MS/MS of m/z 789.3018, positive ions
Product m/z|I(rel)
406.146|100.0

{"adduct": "[2M+Na]+", "neutral_mass": "383.1558", "formula": "C20H19F2N5O", "rdbe": "13", "instrument": "Bruker timsTOF Pro 2", "collision_energy": "60 eV", "ccs": "290.0"}
